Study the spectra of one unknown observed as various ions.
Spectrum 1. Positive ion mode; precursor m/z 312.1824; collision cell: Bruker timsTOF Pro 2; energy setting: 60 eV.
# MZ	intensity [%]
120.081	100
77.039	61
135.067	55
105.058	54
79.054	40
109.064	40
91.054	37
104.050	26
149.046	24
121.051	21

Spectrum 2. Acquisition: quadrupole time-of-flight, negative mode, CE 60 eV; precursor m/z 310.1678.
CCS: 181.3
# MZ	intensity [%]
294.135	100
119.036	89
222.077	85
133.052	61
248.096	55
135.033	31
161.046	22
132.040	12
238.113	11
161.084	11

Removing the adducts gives 311.1751 from 312.1824 as [M+H]+; 311.1751 from 310.1678 as [M-H]-.
Predicted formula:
C17H21N5O
Major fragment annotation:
from the [M-H]- precursor, 294.135 C16H16N5O-, 248.096 C14H10N5-, 222.077 C12H8N5-, 133.052 C6H5N4-, 119.036 C5H3N4-
Connectivity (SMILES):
CN(C)c1cccc(C(=O)Nc2cncnc2N2CCCC2)c1
